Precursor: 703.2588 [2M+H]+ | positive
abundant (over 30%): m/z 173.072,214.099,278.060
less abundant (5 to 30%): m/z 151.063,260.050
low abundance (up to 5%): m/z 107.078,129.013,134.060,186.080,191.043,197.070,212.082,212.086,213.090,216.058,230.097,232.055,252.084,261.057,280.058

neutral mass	351.1253
formula	C16H21N3O4S
precursor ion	C32H43N6O8S2+
fragments	134.060 C8H8NO+
smiles	Cn1ccc(S(=O)(=O)Nc2c(C)cccc2C(=O)OC(C)(C)C)n1
instrument	Bruker timsTOF Pro 2
collision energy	60 eV
ccs	244.0
